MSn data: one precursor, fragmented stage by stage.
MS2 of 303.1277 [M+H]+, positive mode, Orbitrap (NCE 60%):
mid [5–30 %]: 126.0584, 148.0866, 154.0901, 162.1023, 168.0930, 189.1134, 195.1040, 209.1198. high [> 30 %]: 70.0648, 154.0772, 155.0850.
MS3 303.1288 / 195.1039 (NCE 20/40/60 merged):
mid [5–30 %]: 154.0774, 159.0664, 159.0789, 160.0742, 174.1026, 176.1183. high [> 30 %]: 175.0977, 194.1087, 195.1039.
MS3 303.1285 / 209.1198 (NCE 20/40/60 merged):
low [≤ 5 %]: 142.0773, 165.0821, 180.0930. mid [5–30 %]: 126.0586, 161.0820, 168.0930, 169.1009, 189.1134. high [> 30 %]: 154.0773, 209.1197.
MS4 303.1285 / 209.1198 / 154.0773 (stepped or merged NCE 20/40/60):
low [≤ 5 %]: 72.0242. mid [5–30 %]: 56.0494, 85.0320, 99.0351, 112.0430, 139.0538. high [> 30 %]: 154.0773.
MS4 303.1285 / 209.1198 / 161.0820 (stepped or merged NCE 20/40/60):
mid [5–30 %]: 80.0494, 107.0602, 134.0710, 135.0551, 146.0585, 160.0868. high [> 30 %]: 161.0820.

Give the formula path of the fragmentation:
C12H20FN4O2S+, minus C3H8O2S gives C9H12FN4+
C12H20FN4O2S+, minus C2H6O2S gives C10H14FN4+, minus C3H5N gives C7H9FN3+
C12H20FN4O2S+, minus C2H6O2S gives C10H14FN4+, minus C2H5F gives C8H9N4+
Q: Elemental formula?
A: C12H19FN4O2S
Q: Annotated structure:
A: CCc1ncnc(N2CCC(N(C)S(C)(=O)=O)C2)c1F
